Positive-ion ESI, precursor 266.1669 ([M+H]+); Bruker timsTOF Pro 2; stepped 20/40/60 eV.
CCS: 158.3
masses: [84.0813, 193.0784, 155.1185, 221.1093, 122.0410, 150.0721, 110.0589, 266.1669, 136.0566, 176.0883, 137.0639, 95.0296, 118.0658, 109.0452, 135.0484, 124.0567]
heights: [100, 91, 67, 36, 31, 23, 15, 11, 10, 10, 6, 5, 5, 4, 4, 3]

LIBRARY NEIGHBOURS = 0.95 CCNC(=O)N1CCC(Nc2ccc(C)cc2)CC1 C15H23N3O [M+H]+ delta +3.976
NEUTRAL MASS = 265.1590
FORMULA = C14H20FN3O
FRAGMENTS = 221.1093 C12H14FN2O+, 193.0784 C10H10FN2O+, 155.1185 C8H15N2O+, 150.0721 C9H9FN+, 136.0566 C8H7FN+, 122.0410 C7H5FN+, 110.0589 C6H8NO+, 84.0813 C5H10N+
NEUTRAL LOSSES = C2H7N (dimethylamine or ethylamine) to 221.1093
DIAGNOSTIC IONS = 109.0452 = fluorobenzyl; 84.0813 = tetrahydropyridinium (piperidine type)
RDBE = 6
SMILES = CCNC(=O)N1CCC(Nc2ccccc2F)CC1
NAME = N-ethyl-4-[(2-fluorophenyl)amino]piperidine-1-carboxamide
